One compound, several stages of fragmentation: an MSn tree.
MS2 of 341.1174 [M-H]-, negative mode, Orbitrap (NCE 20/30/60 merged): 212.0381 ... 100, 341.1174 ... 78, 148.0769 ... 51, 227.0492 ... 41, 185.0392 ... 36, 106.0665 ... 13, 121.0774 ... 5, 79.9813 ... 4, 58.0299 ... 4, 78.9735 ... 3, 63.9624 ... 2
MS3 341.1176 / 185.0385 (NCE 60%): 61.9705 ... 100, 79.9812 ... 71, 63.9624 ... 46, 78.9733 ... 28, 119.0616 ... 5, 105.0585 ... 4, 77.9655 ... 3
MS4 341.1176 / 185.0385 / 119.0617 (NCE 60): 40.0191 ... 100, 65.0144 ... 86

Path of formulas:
C15H21N2O5S-, minus C8H12O3 gives C7H9N2O2S-
- Molecular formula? C15H22N2O5S
- Predicted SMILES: CC(=O)Nc1cc(S(=O)(=O)NC(CC(C)C)C(=O)O)ccc1C
